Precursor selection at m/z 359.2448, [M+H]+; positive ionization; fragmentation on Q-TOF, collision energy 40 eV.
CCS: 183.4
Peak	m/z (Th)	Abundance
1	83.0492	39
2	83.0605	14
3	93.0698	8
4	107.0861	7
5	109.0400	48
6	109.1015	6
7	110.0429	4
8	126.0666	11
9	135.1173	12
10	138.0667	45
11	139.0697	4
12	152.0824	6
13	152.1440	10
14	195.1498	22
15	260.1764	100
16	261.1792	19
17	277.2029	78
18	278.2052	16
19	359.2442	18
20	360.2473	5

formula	C20H30N4O2
fragments	277.2029 C15H25N4O+; 260.1764 C15H22N3O+; 138.0667 C6H8N3O+; 109.0400 C5H5N2O+; 83.0492 C5H7O+
smiles	CC1CC1C(=O)NCC1CCCC12CCN(C(=O)c1nccn1C)CC2
name	2-methyl-N-{[8-(1-methyl-1H-imidazole-2-carbonyl)-8-azaspiro[4.5]decan-1-yl]methyl}cyclopropane-1-carboxamide
